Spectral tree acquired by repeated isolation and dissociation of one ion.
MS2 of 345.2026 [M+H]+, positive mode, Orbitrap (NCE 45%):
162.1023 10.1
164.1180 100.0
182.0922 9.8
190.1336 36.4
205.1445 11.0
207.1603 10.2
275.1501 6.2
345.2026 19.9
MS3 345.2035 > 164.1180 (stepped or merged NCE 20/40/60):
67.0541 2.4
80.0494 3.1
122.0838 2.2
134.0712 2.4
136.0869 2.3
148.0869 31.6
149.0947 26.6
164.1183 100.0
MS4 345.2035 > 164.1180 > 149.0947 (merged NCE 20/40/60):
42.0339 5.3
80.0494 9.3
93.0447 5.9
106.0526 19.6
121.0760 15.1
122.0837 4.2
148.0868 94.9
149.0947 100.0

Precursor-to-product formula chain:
C17H25N6O2+ -(C8H11N3O2)-> C9H14N3+ -(CH3)-> C8H11N3+
1. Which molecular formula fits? C17H24N6O2
2. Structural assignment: CCc1c(C)ncnc1N1CCN(c2cc(=O)n(C)c(=O)n2C)CC1
